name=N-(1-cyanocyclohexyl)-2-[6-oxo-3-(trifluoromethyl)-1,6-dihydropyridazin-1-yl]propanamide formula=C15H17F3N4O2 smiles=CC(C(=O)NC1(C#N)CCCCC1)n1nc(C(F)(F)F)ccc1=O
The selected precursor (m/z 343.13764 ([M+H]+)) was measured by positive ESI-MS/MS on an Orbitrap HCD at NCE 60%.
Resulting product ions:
70.06510 = 3
98.09637 = 19 C6H12N+
105.06979 = 5
109.04492 = 3
148.07567 = 5 C9H10NO+
150.01627 = 2
165.02710 = 38 C5H4F3N2O+
191.04275 = 100 C7H6F3N2O+
